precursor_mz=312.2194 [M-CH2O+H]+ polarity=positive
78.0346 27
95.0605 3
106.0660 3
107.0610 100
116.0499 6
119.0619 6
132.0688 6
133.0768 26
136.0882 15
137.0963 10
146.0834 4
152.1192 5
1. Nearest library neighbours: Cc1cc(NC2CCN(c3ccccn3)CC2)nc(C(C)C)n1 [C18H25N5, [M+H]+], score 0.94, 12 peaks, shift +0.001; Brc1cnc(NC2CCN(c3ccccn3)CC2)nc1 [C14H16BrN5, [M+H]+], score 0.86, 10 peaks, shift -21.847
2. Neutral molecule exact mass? 341.2216
3. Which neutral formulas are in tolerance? C18H32ClN3O (-2.1 ppm), C19H27N5O (+3.3 ppm), C19H35NS2 (+4.7 ppm), C13H32ClN5O3 (+9.7 ppm); 17 CHNOPSFCl formulas within 10 ppm
4. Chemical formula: C19H27N5O
5. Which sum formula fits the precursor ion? C18H26N5+
6. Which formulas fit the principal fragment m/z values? 137.0963 C7H11N3+; 136.0882 C7H10N3+; 133.0768 C8H9N2+; 132.0688 C8H8N2+; 119.0619 C7H7N2+; 116.0499 C8H6N+; 107.0610 C6H7N2+; 78.0346 C5H4N+
7. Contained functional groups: lactam, secondary amine, imidazole
8. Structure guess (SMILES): Cn1ccc(CNCC2CCC(=O)N(C3CC3)C2c2nccn2C)c1
9. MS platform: Bruker timsTOF Pro 2
10. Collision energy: 60 eV
11. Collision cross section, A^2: 184.0
